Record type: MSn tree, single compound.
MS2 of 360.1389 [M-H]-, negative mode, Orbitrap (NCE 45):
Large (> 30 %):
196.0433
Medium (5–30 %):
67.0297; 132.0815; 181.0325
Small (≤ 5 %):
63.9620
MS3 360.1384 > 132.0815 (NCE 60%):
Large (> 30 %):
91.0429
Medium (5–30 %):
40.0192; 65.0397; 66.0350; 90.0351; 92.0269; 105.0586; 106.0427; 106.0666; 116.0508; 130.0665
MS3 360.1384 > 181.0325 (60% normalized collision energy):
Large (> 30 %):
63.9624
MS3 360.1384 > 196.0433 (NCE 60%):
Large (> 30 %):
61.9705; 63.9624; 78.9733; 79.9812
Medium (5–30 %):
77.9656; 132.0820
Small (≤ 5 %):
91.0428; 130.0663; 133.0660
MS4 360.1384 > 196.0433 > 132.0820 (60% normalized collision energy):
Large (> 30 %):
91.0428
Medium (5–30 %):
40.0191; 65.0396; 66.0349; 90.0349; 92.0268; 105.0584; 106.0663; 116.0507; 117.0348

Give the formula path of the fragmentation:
C18H22N3O3S- -(C9H12N2O3S)-> C9H10N-
C18H22N3O3S- -(C9H13N3O)-> C9H9O2S-
C18H22N3O3S- -(C9H12N2O)-> C9H10NO2S- -(O2S)-> C9H10N-
Proposed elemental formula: C18H23N3O3S
Tentative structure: O=S(=O)(NC1CC(Cn2cccn2)CC1O)c1cccc(C2CC2)c1
